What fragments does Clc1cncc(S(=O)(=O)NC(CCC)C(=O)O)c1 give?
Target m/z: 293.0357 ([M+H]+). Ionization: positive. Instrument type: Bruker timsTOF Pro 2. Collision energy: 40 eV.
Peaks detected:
<moz>78.0350 102.0110 111.9955 113.0033 130.0059 177.9731 192.9844 247.0310</moz>
<I>5 2 13 100 8 17 13 14</I>
<ion>"C5H4N+" "" "C5H3ClN+" "" "" "C5H5ClNO2S+" "C5H6ClN2O2S+" "C9H12ClN2O2S+"</ion>
